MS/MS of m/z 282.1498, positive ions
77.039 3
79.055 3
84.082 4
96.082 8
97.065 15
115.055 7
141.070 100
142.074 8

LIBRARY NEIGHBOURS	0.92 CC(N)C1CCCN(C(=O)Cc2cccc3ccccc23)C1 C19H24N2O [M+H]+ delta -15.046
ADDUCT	[M+H-H2O]+
NEUTRAL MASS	299.1521
CANDIDATE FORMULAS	C18H21NO3 (+3.2 ppm), C12H23F2NO5 (-4.5 ppm), C11H18FN7O2 (+8.3 ppm); 24 CHNOPSFCl formulas within 10 ppm
FORMULA	C18H21NO3
DIAGNOSTIC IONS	77.039 = phenyl
SMILES	O=C(Cc1cccc2ccccc12)NCC1(O)CCOCC1
NAME	N-[(4-hydroxyoxan-4-yl)methyl]-2-(naphthalen-1-yl)acetamide
INSTRUMENT	Bruker timsTOF Pro 2
COLLISION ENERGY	40 eV
CCS	170.6
